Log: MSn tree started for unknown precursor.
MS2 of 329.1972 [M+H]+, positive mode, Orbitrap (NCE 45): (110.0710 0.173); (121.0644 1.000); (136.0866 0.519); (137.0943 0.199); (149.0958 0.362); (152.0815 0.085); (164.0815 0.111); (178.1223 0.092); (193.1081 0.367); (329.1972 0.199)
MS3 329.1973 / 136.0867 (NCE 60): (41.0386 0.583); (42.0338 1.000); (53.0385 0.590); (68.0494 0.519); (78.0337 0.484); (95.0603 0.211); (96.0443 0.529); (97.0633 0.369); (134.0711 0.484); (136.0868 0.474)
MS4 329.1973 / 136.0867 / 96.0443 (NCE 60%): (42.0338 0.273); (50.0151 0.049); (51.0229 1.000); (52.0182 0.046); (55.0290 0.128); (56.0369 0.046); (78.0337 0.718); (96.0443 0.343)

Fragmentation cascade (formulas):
C18H25N4O2+, minus C11H15NO2 gives C7H10N3+
formula	C18H24N4O2
smiles	CCOc1ccccc1CCNC(=O)C1CCc2nc(C)nn2C1
